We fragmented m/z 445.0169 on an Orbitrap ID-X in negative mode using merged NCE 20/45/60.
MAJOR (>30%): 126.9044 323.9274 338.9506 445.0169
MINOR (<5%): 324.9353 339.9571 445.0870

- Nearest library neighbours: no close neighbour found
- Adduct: [M-H]-
- Assigned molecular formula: C18H15IN4O2
- Which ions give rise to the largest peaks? 339.9571 C11H7IN3O2-; 338.9506 C11H6IN3O2-; 323.9274 C10H3IN3O2-; 126.9044 I-
- In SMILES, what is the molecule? COc1cc2c(cc1I)ncc1[nH]c(=O)n(C(C)c3ccccn3)c12
- Identify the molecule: (R)-7-iodo-8-methoxy-1-(1-(pyridin-2-yl)ethyl)-1H-imidazo[4,5-c]quinolin-2(3H)-one
